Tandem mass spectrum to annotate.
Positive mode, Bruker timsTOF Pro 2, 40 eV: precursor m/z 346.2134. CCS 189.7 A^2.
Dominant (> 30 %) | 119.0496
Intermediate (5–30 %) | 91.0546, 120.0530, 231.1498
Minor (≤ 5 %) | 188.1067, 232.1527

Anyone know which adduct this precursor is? [M+H]+. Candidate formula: C19H27N3O3. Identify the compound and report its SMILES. O=C(C(C)N1CCN(C(=O)c2ccccc2C)CC1)N1CCOCC1.
